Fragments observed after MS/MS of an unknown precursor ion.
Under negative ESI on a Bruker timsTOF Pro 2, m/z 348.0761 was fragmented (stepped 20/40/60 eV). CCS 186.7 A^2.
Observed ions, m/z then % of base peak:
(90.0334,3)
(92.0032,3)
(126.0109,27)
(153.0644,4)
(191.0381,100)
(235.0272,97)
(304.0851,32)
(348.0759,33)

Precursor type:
[M-H]-
What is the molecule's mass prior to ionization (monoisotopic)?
349.0829
Molecular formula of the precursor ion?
C16H15ClN3O4-
Which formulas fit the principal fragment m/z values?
304.0851 C15H15ClN3O2-; 191.0381 C10H8ClN2-
Label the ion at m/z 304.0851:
C15H15ClN3O2-
Can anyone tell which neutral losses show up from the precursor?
CO2 (carbon dioxide) to 304.0851
Which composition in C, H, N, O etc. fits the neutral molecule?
C16H16ClN3O4
Determine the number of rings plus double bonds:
10
Which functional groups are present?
carboxylic acid; amide; benzene ring; morpholine; pyrazole; aryl chloride
Annotation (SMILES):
Cc1c(C(=O)N2CCOCC2C(=O)O)cnn1-c1ccccc1Cl
